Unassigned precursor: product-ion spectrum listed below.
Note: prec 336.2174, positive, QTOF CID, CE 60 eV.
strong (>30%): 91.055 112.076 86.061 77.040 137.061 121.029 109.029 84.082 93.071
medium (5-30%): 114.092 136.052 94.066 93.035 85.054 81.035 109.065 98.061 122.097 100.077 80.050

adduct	[M+H]+
formula	C19H29NO4
smiles	CCOc1ccccc1OCCN1CCOCC1C1CCCC1O
name	2-{4-[2-(2-ethoxyphenoxy)ethyl]morpholin-3-yl}cyclopentan-1-ol
